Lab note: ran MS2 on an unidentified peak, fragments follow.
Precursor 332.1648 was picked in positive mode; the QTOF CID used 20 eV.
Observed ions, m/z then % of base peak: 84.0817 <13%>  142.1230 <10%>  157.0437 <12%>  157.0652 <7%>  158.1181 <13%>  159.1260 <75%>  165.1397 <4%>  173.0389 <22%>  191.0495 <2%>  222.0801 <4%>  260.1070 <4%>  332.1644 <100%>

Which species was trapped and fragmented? [M+H]+. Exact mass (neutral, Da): 331.1566. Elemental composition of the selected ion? C14H26N3O4S+. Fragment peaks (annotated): 260.1070 C10H18N3O3S+; 222.0801 C8H16NO4S+; 159.1260 C8H17NO2+; 158.1181 C8H16NO2+; 157.0437 C6H9N2OS+; 142.1230 C8H16NO+; 84.0817 C5H10N+. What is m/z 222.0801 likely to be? C8H16NO4S+. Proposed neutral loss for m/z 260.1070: C4H8O. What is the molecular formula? C14H25N3O4S. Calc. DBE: 4. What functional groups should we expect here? methoxy; sulfonamide; morpholine; pyrazole. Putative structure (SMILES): COCC1CN(S(=O)(=O)c2c(C)nn(C)c2C)CC(C)(C)O1. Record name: 6-(methoxymethyl)-2,2-dimethyl-4-[(1,3,5-trimethyl-1H-pyrazol-4-yl)sulfonyl]morpholine.
